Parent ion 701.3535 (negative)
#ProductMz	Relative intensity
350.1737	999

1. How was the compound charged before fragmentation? [2M-H]-
2. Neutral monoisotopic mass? 351.1808
3. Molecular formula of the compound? C18H21N7O
4. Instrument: Bruker timsTOF Pro 2
5. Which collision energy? 20 eV
6. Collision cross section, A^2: 259.9
